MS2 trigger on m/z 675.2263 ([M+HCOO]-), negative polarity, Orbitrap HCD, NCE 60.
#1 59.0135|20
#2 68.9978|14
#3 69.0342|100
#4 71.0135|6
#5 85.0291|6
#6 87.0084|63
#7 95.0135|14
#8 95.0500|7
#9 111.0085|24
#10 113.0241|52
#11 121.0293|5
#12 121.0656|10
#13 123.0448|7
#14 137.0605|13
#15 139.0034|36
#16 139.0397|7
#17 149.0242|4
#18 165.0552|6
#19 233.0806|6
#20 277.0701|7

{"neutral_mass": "630.2312", "formula": "C32H38O13", "precursor_ion": "C33H39O15-", "class": "Terpene glycosides", "smiles": "C(COC(=O)C1=COC(OC2OC(CO)C(O)C(O)C2O)C(=CC)C1CC(=O)OCCc1ccc(O)cc1)c1ccc(O)cc1", "main_genus": "Fraxinus"}
